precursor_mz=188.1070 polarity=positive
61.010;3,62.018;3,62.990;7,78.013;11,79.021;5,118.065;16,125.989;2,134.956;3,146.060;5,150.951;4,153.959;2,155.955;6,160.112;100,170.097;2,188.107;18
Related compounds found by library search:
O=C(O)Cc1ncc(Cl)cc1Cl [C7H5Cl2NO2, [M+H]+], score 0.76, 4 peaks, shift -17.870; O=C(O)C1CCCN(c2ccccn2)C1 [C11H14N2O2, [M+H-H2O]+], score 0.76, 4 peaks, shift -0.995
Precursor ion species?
[M+H-H2O]+
Identify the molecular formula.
C12H15NO2
What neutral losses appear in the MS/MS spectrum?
CO (carbon monoxide) to 160.112
Which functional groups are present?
carboxylic acid, aniline nitrogen, benzene ring, pyrrolidine
Translate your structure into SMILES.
O=C(O)Cc1ccccc1N1CCCC1
Instrument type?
Orbitrap ID-X
CE:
30% (normalized)
